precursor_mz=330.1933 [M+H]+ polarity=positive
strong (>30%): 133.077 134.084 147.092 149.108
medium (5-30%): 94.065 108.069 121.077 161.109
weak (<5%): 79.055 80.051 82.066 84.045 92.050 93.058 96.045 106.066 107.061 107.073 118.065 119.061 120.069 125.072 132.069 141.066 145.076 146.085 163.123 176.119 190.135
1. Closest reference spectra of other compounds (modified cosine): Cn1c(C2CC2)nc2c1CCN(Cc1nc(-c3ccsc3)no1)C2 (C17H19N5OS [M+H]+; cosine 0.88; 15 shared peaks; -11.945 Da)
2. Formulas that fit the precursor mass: C17H23N5O2 (+2.6 ppm), C17H31NOS2 (+4.0 ppm), C12H29FN3O4P (-5.9 ppm), C12H21F2N9 (-8.4 ppm); 26 CHNOPSFCl formulas within 10 ppm
3. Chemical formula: C17H23N5O2
4. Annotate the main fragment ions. 149.108 C9H13N2+, 147.092 C9H11N2+, 133.077 C8H9N2+
5. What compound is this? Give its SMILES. Cn1c(C2CC2)nc2c1CCN(Cc1cc(=O)n(C)c(=O)n1C)C2
6. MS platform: Bruker timsTOF Pro 2
7. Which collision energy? 60 eV
8. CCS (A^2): 180.1
